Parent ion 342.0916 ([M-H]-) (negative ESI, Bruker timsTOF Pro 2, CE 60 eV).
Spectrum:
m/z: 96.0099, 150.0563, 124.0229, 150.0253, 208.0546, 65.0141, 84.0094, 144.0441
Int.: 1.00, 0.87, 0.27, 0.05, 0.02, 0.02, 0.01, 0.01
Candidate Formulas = C17H17N3O3S (-0.5 ppm), C20H13F4N (+1.4 ppm), C9H21N5O5S2 (+1.4 ppm); 78 CHNOPSFCl formulas within 10 ppm
Formula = C17H17N3O3S
Fragments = 150.0563 C8H8NO2-; 124.0229 C6H6NS-; 96.0099 C4H2NO2-
Smiles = Cc1sc(NC(=O)CN2C(=O)C3CC=CCC3C2=O)c(C#N)c1C
Name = N-(3-cyano-4,5-dimethylthiophen-2-yl)-2-(1,3-dioxo-2,3,3a,4,7,7a-hexahydro-1H-isoindol-2-yl)acetamide
